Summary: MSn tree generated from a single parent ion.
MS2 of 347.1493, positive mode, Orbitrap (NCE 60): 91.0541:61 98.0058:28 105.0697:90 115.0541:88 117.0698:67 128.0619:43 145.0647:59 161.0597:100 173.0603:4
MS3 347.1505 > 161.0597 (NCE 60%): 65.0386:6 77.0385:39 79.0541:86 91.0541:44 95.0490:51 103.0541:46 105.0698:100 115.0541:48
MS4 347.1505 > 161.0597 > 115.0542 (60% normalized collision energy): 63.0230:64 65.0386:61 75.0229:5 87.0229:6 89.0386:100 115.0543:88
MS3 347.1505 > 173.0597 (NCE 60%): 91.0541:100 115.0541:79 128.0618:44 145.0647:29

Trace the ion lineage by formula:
C20H19N4O2+ -(C10H10N4)-> C10H9O2+ -(CH2O2)-> C9H7+
C20H19N4O2+ -(C9H10N4)-> C11H9O2+
Adduct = [M+H]+
Formula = C20H18N4O2
Smiles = Cc1ccc2c(Cn3nnnc3CCc3ccccc3)cc(=O)oc2c1
